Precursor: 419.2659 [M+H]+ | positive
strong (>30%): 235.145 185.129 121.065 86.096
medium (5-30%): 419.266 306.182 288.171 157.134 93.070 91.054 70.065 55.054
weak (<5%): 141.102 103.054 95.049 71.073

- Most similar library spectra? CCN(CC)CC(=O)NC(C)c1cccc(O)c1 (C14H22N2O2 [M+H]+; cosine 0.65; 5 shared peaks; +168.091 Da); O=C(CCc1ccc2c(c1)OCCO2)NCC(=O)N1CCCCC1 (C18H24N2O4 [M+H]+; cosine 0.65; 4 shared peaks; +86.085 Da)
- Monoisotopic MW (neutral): 418.2580
- Which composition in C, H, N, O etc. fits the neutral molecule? C22H34N4O4
- What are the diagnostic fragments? 70.065 = pyrrolinium (proline/pyrrolidine immonium)
- Any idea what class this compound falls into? Carboxylic acids and derivatives / Amino acids, peptides, and analogues
- Please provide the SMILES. CC=CC=CC=CC(=O)N(C)C(C(=O)NC(C)C(=O)N1CCCC1C(N)=O)C(C)C
- Instrument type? Orbitrap ID-X
- Collision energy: NCE 20/30/60 merged
